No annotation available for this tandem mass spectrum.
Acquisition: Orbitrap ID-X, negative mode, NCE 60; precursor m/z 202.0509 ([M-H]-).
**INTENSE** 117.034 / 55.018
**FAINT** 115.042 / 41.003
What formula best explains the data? C11H9NO3. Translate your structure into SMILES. Cc1nc(-c2ccccc2)oc1C(=O)O. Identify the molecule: 4-methyl-2-phenyl-1,3-oxazole-5-carboxylic Acid.
